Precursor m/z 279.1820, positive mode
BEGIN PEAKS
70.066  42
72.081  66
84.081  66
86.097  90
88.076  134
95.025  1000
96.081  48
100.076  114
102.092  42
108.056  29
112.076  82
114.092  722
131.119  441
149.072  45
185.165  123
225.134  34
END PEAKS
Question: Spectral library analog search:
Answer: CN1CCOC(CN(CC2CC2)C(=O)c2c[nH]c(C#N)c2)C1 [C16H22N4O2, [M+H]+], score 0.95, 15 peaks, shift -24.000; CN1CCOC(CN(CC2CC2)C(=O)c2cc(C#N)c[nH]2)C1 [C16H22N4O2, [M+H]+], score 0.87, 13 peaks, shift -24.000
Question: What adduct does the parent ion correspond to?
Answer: [M+H]+
Question: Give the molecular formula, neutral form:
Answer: C14H22N4O2
Question: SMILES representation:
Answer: C1(CN(CC2CN(C)CCO2)C(=O)c2cn[nH]c2)CC1
Question: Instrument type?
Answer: Bruker timsTOF Pro 2
Question: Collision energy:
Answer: 40 eV
Question: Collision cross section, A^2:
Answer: 163.9
